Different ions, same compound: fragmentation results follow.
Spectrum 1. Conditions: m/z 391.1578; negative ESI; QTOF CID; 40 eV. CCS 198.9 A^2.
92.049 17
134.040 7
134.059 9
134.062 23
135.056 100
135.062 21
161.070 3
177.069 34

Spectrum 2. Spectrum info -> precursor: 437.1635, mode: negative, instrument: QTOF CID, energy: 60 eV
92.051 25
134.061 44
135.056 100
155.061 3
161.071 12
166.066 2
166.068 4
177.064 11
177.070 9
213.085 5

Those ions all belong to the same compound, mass 392.1651 from 391.1578 as [M-H]-; 392.1653 from 437.1635 as [M+HCOO]-.
formula	C22H21FN4O2
fragments	from the [M-H]- precursor, 177.069 C9H9N2O2-; 135.056 C7H7N2O-; 134.059 C8H8NO-; 92.049 C6H6N-
smiles	CC(=O)Nc1cccc(C(=O)NC2CCCc3c2cnn3-c2ccccc2F)c1
